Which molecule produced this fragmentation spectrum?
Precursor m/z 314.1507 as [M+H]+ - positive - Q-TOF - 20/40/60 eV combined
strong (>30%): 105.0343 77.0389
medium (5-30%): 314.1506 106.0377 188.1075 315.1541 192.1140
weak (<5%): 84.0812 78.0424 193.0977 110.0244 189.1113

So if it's [M+H]+, the molecule itself is 314.1507 - 1.0073 = 313.1434 Da.
Candidate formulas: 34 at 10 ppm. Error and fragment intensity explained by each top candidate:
C14H20FN3O4 -1.2 ppm, 97%
C17H19N3O3 +2.5 ppm, 97%
C11H20N7O2P +5.8 ppm, 97%
Rather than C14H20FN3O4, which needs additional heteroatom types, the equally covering C17H19N3O3 is selected (+2.5 ppm, RDBE 10).
Annotated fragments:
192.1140 C10H14N3O+, loss of C7H6O2
188.1075 C12H14NO+, loss of C5H6N2O2
105.0343 C7H5O+, loss of C10H15N3O2; benzoyl
84.0812 C5H10N+, loss of C12H10N2O3; tetrahydropyridinium (piperidine type)
77.0389 C6H5+, loss of C11H15N3O3; phenyl
Annotation: Cc1cc(C(=O)NC2CCCN(C(=O)c3ccccc3)C2)no1, C17H19N3O3
